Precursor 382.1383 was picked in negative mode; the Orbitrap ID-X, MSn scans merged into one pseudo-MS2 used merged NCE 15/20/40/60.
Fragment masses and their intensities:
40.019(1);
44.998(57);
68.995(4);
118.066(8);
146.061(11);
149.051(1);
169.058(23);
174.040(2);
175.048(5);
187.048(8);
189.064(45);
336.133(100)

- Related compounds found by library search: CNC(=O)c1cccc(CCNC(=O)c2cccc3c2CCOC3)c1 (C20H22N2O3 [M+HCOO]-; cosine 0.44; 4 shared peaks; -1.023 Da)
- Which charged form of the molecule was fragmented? [M+HCOO]-
- Determine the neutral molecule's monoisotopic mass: 337.1402
- Identify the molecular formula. C17H18F3N3O
- Proposed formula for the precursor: C18H19F3N3O3-
- Top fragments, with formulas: 336.133 C17H17F3N3O-; 189.064 C8H8F3N2-; 169.058 C8H7F2N2-
- Resolved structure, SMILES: CC(NC(=O)Cn1nc(C(F)(F)F)cc1C1CC1)c1ccccc1
- Record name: 2-[5-cyclopropyl-3-(trifluoromethyl)-1H-pyrazol-1-yl]-N-(1-phenylethyl)acetamide
